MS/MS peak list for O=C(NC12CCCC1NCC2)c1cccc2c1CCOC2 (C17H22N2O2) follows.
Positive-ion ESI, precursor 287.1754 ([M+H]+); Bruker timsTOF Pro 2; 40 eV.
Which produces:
dominant: 161.060 | intermediate: 103.055,105.071,110.098,131.050,133.066 | minor: 77.040,111.082
